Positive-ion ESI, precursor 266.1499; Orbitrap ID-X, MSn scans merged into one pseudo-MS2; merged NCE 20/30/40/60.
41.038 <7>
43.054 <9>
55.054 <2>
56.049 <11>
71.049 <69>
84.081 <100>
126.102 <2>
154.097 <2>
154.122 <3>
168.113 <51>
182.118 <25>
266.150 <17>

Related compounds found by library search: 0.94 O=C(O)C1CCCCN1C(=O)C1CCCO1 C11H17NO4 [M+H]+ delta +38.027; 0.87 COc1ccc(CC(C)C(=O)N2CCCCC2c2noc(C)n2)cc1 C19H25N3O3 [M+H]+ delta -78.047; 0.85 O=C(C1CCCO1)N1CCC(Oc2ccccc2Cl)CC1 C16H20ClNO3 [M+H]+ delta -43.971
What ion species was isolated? [M+H]+
Calc. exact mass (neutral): 265.1426
Candidate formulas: C13H19N3O3 (-0.1 ppm), C8H20ClN7O (+3.2 ppm), C10H20FN3O4 (-4.4 ppm); 5 CHNOPSFCl formulas within 5 ppm
Molecular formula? C13H19N3O3
Annotate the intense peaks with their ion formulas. 168.113 C8H14N3O+; 84.081 C5H10N+; 71.049 C4H7O+
Precursor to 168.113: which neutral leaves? C5H6O2
Identify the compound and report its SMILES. C1CCN(C(=O)C2CCCO2)C(c2noc(C)n2)C1
